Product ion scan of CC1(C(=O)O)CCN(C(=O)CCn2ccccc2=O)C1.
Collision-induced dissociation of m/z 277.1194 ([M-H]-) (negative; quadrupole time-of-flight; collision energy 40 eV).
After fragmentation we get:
MZ         int        label
70.0294    3          C3H4NO-
94.0297    100        C5H4NO-
128.0715   14         C6H10NO2-
138.0921   10         C8H12NO-
182.0824   4          C9H12NO3-
